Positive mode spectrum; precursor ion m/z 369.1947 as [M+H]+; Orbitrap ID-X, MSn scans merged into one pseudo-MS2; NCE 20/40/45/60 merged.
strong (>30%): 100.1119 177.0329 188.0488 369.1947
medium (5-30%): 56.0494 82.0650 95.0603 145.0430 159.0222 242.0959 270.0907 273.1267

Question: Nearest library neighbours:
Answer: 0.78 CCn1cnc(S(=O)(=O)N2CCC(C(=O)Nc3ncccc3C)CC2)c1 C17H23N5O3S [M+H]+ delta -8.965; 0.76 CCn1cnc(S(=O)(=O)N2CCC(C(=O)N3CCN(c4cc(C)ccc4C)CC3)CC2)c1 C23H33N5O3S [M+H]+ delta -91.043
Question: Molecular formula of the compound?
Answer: C17H28N4O3S
Question: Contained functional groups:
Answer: amide; sulfonamide; piperidine; imidazole
Question: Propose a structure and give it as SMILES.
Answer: CCn1cnc(S(=O)(=O)N2CCC(C(=O)N3CCC(C)CC3)CC2)c1
